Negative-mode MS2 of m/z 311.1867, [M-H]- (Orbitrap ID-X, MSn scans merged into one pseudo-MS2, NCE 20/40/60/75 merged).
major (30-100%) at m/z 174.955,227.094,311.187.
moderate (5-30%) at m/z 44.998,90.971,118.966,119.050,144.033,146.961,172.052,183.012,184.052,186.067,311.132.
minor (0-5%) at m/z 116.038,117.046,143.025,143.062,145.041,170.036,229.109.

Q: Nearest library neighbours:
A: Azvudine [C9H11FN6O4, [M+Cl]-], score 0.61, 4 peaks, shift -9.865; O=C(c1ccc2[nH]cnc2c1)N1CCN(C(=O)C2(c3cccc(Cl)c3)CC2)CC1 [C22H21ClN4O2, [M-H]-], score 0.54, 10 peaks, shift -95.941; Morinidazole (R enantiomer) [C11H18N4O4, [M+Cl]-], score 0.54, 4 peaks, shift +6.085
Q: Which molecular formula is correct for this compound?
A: C18H24N4O
Q: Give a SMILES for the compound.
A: O=C(c1c[nH]c2ncccc12)N1CCN(C2CCCCC2)CC1
Q: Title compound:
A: 1-CYCLOHEXYL-4-{1H-PYRROLO[2,3-B]PYRIDINE-3-CARBONYL}PIPERAZINE
